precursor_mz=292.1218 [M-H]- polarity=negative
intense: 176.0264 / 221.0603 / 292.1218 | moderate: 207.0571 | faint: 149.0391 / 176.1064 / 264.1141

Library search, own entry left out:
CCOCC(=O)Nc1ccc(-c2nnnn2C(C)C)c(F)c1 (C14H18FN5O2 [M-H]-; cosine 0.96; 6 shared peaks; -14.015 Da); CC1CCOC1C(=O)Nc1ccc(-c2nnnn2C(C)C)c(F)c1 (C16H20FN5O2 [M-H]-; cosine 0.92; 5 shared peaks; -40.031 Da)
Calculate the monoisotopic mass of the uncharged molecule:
293.1288
Determine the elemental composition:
C13H16FN5O2
Rings/DBs:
8
Q: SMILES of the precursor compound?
CC(C)n1nnnc1-c1ccc(NC(=O)COC)cc1F
Name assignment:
N-{3-fluoro-4-[1-(propan-2-yl)-1H-1,2,3,4-tetrazol-5-yl]phenyl}-2-methoxyacetamide
Instrument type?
Bruker timsTOF Pro 2
Collision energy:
20 eV
Collision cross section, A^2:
171.0
